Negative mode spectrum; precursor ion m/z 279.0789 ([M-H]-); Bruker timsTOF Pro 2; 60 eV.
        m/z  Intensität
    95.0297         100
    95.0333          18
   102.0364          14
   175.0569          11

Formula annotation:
C13H13FN2O4
Assigned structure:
NC(=O)C(NC(=O)C1CC1C(=O)O)c1ccc(F)cc1
Compound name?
rac-(1R,2R)-2-{[carbamoyl(4-fluorophenyl)methyl]carbamoyl}cyclopropane-1-carboxylic acid
